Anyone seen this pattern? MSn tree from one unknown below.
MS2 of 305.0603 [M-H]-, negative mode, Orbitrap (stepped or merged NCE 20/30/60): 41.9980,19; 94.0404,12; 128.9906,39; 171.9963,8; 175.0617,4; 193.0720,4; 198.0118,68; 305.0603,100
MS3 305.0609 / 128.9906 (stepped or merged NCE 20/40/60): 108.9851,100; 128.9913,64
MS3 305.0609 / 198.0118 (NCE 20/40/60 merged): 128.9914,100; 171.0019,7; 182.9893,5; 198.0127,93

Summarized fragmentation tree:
C14H11ClFN4O-, minus C8H8N4O gives C6H3ClF-
What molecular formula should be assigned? C14H12ClFN4O
Enter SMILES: O=C(NC1CN(c2cnccn2)C1)c1cc(F)cc(Cl)c1
